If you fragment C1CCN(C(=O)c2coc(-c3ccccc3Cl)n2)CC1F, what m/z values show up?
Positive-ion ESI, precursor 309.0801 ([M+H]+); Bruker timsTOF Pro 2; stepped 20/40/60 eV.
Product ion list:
114.034 ... 4,
115.042 ... 3,
123.000 ... 28,
150.011 ... 100,
178.006 ... 22,
206.001 ... 47,
224.011 ... 4,
235.027 ... 4,
289.074 ... 16,
309.081 ... 61
Collision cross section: 166.4
